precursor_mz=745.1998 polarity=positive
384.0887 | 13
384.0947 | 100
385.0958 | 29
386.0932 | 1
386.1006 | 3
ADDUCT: [2M+Na]+
NEUTRAL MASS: 361.1038
FORMULA: C18H14F3N3O2
INSTRUMENT: Bruker timsTOF Pro 2
COLLISION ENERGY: 20 eV
CCS: 254.3
